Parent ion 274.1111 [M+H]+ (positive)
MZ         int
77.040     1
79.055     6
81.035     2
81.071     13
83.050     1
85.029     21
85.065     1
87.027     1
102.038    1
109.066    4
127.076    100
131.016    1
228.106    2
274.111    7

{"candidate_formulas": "C12H19NO4S (+1.3 ppm), C14H21Cl2N (-4.7 ppm), C10H22ClFNO2P (-8.2 ppm), C12H16FNO5 (+9.4 ppm); 23 CHNOPSFCl formulas within 10 ppm", "formula": "C12H19NO4S", "fragments": "127.076 C7H11O2+; 85.029 C4H5O2+; 81.071 C6H9+", "smiles": "O=C(CCC1CCCO1)NC1(C(=O)O)CCSC1", "name": "3-[3-(oxolan-2-yl)propanamido]thiolane-3-carboxylic acid", "instrument": "Bruker timsTOF Pro 2", "collision_energy": "20/40/60 eV combined", "ccs": "161.4"}
